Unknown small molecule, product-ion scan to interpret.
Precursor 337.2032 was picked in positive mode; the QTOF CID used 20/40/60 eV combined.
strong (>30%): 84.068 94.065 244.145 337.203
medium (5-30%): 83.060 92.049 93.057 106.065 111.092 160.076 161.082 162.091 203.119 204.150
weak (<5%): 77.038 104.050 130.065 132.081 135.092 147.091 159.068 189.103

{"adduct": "[M+H]+", "formula": "C20H24N4O", "groups": "lactam, tertiary amine, benzene ring, pyridine, piperazine", "smiles": "O=C1C(N2CCN(Cc3cccnc3)CC2)CCN1c1ccccc1"}
